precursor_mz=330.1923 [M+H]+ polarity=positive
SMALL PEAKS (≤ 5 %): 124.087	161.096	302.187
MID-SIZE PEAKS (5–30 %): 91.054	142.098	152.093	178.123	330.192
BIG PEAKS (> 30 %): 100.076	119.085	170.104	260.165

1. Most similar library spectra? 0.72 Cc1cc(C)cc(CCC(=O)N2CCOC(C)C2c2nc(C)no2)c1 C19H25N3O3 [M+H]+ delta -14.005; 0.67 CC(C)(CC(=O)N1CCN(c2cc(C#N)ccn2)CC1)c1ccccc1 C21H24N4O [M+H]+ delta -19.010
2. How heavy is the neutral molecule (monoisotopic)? 329.1852
3. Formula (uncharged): C17H23N5O2
4. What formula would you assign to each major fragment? 260.165 C16H22NO2+; 170.104 C6H12N5O+; 152.093 C6H10N5+; 119.085 C9H11+; 100.076 C5H10NO+
5. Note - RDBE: 9
6. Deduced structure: CCC(CC(=O)N1CCC(O)(c2nn[nH]n2)CC1)c1ccccc1
7. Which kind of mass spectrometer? Orbitrap ID-X
8. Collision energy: NCE 20%
